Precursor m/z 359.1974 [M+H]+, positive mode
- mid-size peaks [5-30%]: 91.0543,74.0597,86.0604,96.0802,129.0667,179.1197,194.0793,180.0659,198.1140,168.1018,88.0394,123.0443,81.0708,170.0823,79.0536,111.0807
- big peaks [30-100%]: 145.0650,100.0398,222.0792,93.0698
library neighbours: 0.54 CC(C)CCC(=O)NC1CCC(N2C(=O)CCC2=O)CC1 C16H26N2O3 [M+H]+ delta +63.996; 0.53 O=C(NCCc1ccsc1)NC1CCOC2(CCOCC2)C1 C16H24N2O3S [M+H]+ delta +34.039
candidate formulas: C15H29F3N2O2S (-0.2 ppm), C20H32ClFS (+1.1 ppm), C20H26N2O4 (+2.4 ppm), C11H25F3N8S (+7.3 ppm); 54 CHNOPSFCl formulas within 10 ppm
formula: C20H26N2O4
smiles: Cc1oc2ccccc2c1CNC(=O)N1CCOC2(CCOCC2)CC1
instrument: Bruker timsTOF Pro 2
collision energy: 40 eV
ccs: 187.2
